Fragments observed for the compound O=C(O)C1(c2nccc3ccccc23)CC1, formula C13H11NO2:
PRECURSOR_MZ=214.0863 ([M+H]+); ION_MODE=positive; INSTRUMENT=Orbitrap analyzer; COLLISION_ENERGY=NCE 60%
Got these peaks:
tall [over 30%] | 167.073
medium [5 to 30%] | 166.065 / 168.081
short [up to 5%] | 128.049 / 141.070 / 154.065
